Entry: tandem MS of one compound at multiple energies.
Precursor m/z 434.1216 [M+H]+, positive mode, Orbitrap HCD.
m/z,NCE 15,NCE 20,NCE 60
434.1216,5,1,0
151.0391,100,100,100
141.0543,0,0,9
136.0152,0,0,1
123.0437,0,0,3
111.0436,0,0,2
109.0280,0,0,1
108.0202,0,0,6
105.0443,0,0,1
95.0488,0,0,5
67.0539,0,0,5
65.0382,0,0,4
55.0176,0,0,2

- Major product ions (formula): 151.0391 C8H7O3+
- Neutral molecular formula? C22H18F3NO5
- 2D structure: C(=O)(Nc1cc(C(F)(F)F)ccc1Oc1cccc(OC)c1)c1ccc(O)c(OC)c1
- Proposed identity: 4-hydroxy-3-methoxy-N-[2-(3-methoxyphenoxy)-5-(trifluoromethyl)phenyl]benzamide
